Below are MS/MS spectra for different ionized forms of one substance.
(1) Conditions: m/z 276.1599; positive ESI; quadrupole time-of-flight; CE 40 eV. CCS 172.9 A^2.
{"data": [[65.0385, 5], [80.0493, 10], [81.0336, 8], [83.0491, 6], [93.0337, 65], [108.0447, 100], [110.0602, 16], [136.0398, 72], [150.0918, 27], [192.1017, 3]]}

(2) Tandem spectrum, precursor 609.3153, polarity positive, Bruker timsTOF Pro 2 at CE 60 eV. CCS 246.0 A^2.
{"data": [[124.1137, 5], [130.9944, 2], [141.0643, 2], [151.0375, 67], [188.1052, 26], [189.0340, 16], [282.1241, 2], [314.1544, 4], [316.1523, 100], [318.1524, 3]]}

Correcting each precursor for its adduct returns 293.1632 from 276.1599 as [M+H-H2O]+, 293.1630 from 609.3153 as [2M+Na]+.
- Formula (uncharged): C16H23NO4
- Major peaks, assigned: from the [2M+Na]+ precursor, 316.1523 C16H23NNaO4+; 188.1052 C10H15NNaO+; 151.0375 C6H8NaO3+; 124.1137 C8H14N+
- Compound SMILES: C(C)C(C)Oc1cccc(NC(=O)CC(C)(C)C(=O)O)c1
